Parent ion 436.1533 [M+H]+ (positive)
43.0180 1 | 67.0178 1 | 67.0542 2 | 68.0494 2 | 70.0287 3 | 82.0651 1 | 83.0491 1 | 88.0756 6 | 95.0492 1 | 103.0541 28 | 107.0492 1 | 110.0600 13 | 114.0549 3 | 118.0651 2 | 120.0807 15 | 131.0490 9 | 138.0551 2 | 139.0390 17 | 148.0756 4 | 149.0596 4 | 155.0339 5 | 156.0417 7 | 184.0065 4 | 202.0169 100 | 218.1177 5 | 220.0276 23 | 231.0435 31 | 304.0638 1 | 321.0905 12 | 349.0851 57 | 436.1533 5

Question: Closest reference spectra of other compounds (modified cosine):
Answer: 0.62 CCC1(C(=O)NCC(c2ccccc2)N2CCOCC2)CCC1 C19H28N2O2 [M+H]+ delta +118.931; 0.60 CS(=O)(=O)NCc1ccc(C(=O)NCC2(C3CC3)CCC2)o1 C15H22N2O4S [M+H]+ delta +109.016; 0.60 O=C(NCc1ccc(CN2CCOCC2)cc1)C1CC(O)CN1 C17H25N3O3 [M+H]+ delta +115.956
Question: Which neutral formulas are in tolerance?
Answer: C19H27ClFNO7 (0.0 ppm), C20H25N3O6S (-0.9 ppm), C20H22FN3O7 (+4.2 ppm); 95 CHNOPSFCl formulas within 5 ppm
Question: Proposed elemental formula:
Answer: C20H25N3O6S
Question: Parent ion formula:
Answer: C20H26N3O6S+
Question: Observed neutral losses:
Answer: C4H9NO (morpholine) to 349.0851
Question: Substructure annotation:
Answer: amide, sulfonamide, benzene ring, morpholine, furan
Question: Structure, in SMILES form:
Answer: Cc1oc(C)c(S(N)(=O)=O)c1C(=O)NCC(C(=O)N1CCOCC1)c1ccccc1
Question: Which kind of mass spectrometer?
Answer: Orbitrap ID-X
Question: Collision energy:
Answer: NCE 20/30/60 merged
